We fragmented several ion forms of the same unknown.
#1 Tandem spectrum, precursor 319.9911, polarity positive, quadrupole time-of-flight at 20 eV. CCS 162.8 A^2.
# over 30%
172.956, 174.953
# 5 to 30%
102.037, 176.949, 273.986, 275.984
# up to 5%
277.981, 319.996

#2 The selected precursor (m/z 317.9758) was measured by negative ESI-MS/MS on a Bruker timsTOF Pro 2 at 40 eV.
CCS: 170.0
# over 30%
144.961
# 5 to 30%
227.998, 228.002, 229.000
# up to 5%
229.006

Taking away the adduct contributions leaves 318.9838 from 319.9911 as [M+H]+, 318.9831 from 317.9758 as [M-H]-.
formula: C12H11Cl2NO3S
fragments: from the [M-H]- precursor, 229.006 C10H9Cl2NO-, 227.998 C10H8Cl2NO-, 144.961 C6H3Cl2-
smiles: O=C(NC1(C(=O)O)CCSC1)c1ccc(Cl)cc1Cl
